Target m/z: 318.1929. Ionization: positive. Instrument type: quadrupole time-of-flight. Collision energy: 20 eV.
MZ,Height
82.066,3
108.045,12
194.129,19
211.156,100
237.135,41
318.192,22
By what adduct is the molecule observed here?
[M+H]+
Based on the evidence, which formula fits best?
C16H23N5O2
What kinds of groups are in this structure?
amide
Translate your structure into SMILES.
Cc1cc[nH]c1C(=O)NC1CCCCC1Cc1n[nH]c(=O)n1C
